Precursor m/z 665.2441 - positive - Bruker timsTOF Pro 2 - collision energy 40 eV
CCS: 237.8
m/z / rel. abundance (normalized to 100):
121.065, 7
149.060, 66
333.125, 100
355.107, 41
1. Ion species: [2M+H]+
2. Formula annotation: C17H17FN2O4
3. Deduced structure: CCOc1ccccc1C(=O)Nc1ccc(F)c(NC(=O)OC)c1
4. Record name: methyl N-[5-(2-ethoxybenzamido)-2-fluorophenyl]carbamate
